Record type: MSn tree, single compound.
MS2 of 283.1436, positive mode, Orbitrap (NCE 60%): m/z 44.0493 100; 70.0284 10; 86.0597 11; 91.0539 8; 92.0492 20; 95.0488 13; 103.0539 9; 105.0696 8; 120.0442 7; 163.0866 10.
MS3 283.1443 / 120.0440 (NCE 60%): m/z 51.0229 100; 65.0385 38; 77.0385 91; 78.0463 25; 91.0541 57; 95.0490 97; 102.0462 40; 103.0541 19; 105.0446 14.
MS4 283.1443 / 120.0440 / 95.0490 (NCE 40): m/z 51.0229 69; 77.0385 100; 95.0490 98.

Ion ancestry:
C17H19N2O2+, minus C10H13NO gives C7H6NO+
Question: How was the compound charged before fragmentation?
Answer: [M+H]+
Question: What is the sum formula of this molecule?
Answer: C17H18N2O2
Question: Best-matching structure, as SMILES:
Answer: O=C(Nc1ccccc1)N1CCOCC1c1ccccc1
